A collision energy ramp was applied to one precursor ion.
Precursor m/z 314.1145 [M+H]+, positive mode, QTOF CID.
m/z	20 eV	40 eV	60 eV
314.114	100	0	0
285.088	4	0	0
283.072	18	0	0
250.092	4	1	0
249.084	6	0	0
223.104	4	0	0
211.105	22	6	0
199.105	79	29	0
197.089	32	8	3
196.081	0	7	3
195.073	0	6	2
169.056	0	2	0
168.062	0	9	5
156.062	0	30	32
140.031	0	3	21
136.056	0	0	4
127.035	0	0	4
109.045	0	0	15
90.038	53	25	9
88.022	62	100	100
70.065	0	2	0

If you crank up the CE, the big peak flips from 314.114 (C14H18F2N3OS+) to 88.022 (C3H6NS+).
Can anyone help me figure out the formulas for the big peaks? 283.072 C13H13F2N2OS+, 211.105 C11H13F2N2+, 199.105 C10H13F2N2+, 197.089 C10H11F2N2+, 156.062 C8H8F2N+, 140.031 C7H4F2N+, 109.045 C7H6F+, 90.038 C3H8NS+
Predicted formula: C14H17F2N3OS
Give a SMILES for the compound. O=C(C1CSCN1)N1CCN(c2cc(F)ccc2F)CC1
